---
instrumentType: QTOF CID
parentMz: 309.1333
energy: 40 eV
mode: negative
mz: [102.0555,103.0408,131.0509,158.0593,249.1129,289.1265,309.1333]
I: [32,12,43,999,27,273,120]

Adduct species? [M-H]-. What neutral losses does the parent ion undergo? FH (hydrogen fluoride) to 289.1265. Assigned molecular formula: C15H17F3N4. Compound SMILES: FC(F)(F)C1CCCC(Nc2cccc(-c3nnc[nH]3)c2)C1.
